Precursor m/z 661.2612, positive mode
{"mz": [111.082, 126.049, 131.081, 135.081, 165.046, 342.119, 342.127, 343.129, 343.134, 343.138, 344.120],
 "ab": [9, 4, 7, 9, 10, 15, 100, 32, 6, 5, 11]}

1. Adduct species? [2M+Na]+
2. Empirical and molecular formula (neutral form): C16H21N3O2S
3. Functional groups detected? alcohol, urea, benzene ring, thiazole
4. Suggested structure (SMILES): C(c1ccccc1)C(CO)NC(=O)NCc1sc(C)nc1C
5. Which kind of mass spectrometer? Bruker timsTOF Pro 2
6. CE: 60 eV
7. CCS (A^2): 243.8
